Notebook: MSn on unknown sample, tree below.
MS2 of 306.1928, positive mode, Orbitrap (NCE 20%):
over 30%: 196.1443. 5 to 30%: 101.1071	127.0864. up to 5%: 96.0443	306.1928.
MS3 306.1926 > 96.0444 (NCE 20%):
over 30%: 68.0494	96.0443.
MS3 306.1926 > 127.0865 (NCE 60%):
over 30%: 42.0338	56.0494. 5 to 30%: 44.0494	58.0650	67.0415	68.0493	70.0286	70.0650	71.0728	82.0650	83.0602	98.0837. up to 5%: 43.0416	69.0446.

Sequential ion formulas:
C15H24N5O2+ -(C10H18N4O)-> C5H6NO+
C15H24N5O2+ -(C9H13N3O)-> C6H11N2O+
ADDUCT: [M+H]+
FORMULA: C15H23N5O2
SMILES: Cc1ccc(OC2CCN(C(=O)N3CCN(C)CC3)C2)nn1
